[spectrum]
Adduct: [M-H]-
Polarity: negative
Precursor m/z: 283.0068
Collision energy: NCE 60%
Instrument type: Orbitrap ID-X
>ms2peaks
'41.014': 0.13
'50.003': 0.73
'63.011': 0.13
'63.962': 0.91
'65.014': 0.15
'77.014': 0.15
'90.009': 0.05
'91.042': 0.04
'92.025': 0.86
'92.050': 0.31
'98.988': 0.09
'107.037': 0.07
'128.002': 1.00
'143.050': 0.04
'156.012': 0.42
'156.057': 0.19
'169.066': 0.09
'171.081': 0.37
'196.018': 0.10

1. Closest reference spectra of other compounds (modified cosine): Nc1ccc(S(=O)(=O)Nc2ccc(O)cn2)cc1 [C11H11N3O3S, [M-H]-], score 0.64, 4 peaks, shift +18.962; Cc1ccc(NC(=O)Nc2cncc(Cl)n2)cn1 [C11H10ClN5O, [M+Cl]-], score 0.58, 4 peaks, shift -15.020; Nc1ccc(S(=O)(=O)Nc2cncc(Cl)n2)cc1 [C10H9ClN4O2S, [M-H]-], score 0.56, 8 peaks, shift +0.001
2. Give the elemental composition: C10H9ClN4O2S
3. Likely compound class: Benzene and substituted derivatives / Benzenesulfonamides
4. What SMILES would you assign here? Nc1ccc(S(=O)(=O)Nc2ccc(Cl)nn2)cc1
5. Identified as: Sulfachloropyridazine
